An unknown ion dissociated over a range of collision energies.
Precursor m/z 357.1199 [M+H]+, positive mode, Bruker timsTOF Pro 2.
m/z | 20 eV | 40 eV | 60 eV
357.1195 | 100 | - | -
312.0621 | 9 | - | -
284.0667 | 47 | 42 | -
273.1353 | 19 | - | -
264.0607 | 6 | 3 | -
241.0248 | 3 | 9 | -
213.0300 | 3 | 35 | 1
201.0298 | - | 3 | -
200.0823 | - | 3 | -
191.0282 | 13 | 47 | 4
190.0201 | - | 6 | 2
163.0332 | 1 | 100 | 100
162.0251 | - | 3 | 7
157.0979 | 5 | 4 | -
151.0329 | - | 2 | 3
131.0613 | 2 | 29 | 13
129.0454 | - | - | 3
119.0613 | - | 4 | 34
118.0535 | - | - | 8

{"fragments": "284.0667 C12H12F2N3OS+; 273.1353 C14H17N4O2+; 213.0300 C9H7F2N2S+", "formula": "C15H18F2N4O2S", "smiles": "CCNC(=O)C(C)NC(=O)Cn1c(SC(F)F)nc2ccccc21"}
